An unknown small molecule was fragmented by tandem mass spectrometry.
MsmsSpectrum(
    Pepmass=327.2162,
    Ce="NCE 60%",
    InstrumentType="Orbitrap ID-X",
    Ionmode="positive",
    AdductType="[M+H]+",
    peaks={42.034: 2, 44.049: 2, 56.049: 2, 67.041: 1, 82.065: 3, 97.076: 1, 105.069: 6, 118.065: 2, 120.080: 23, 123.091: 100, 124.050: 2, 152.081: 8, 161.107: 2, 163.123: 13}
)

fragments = 163.123 C10H15N2+, 123.091 C7H11N2+, 120.080 C8H10N+, 105.069 C8H9+, 82.065 C5H8N+
formula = C19H26N4O
smiles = Cc1n[nH]c(C)c1C(C)CC(=O)N1CCN(c2ccccc2)CC1
